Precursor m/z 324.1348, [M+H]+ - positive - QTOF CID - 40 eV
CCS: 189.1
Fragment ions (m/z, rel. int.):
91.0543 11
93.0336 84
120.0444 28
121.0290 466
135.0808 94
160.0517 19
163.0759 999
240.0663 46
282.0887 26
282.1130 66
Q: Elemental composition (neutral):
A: C18H17N3O3
Q: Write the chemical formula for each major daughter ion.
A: 163.0759 C10H11O2+; 135.0808 C9H11O+; 121.0290 C7H5O2+; 93.0336 C6H5O+
Q: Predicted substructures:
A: amide, benzene ring
Q: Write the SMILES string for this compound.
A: CCCOc1cccc(C(=O)Nc2ccc(-c3nnco3)cc2)c1
